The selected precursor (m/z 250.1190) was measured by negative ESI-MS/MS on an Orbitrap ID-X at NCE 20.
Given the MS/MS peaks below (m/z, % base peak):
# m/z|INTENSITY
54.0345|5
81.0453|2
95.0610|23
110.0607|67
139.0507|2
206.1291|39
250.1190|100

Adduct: [M-H]-
Formula: C12H17N3O3
Smiles: Cc1cc(C(=O)N2CCCCC2C(=O)O)n(C)n1
